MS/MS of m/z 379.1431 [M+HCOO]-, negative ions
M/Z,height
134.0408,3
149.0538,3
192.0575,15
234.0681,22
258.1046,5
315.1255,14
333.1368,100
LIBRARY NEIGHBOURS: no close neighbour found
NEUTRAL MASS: 334.1441
FORMULA: C16H19FN4O3
FRAGMENTS: 333.1368 C16H18FN4O3-; 315.1255 C16H16FN4O2-; 258.1046 C14H13FN3O-; 234.0681 C11H9FN3O2-; 192.0575 C9H7FN3O-
SMILES: CNC(=O)CC1CN(c2nc(Cc3ccc(F)cc3)no2)CC1O
INSTRUMENT: Bruker timsTOF Pro 2
COLLISION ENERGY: 20/40/60 eV combined
CCS: 210.0
